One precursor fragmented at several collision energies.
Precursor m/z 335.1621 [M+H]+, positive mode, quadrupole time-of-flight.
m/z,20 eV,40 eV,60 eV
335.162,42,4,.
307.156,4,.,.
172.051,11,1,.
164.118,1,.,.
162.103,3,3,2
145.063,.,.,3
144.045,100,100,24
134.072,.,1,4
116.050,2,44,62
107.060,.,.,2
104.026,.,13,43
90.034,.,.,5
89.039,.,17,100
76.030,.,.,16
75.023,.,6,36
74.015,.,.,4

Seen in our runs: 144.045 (C9H6NO+) tops the low-energy scan, 89.039 (C7H5+) tops the high-energy scan.
1. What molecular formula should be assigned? C18H18N6O
2. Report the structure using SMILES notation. O=C(c1ccc(-n2ccnn2)cc1)N1CCCCC1c1ncccn1
3. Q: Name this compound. 2-{1-[4-(1H-1,2,3-triazol-1-yl)benzoyl]piperidin-2-yl}pyrimidine
